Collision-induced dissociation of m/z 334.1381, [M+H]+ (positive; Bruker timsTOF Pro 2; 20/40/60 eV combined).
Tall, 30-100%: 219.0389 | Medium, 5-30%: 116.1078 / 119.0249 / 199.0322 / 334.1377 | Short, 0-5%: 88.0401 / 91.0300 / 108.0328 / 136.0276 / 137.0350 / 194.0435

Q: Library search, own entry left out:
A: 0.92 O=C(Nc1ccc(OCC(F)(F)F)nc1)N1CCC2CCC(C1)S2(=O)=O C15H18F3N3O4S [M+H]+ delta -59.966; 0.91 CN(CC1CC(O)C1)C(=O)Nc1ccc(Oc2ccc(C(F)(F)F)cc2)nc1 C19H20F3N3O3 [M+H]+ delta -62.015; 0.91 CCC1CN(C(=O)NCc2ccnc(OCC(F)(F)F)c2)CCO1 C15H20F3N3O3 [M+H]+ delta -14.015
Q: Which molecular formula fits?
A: C14H18F3N3O3
Q: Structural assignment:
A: CCC1COCCN1C(=O)Nc1ccnc(OCC(F)(F)F)c1
Q: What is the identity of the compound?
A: 3-ethyl-N-[2-(2,2,2-trifluoroethoxy)pyridin-4-yl]morpholine-4-carboxamide
